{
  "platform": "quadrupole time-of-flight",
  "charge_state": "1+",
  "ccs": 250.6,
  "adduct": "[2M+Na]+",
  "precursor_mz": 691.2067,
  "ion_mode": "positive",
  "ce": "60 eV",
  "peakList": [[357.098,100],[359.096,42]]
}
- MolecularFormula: C17H19ClN2O3
